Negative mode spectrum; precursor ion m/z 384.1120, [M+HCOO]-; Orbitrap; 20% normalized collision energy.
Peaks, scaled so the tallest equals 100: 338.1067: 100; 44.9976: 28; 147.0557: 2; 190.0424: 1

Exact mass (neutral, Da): 339.1138. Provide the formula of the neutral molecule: C19H18ClN3O. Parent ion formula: C20H19ClN3O3-. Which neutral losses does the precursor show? CH2O2 (formic acid from the adduct) to 338.1067. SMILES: CC(NC(=O)c1cc(-c2ccc(Cl)cc2)cn1C)c1cccnc1. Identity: 4-(4-CHLOROPHENYL)-1-METHYL-N-[1-(PYRIDIN-3-YL)ETHYL]-1H-PYRROLE-2-CARBOXAMIDE.
